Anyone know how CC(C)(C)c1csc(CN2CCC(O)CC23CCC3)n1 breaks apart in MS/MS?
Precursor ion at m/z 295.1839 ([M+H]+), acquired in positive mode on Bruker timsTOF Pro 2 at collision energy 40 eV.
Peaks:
{"peak_mz": [79.055,86.061,91.055,93.070,96.081,108.081,136.112,142.069,154.069,154.123],
 "relInt": [25,22,24,21,60,44,88,25,95,1000],
 "ann": ["C6H7+","C4H8NO+","C7H7+","C7H9+","C6H10N+","C7H10N+","C9H14N+","C7H12NS+","C8H12NS+","C9H16NO+"]}
Collision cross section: 171.8
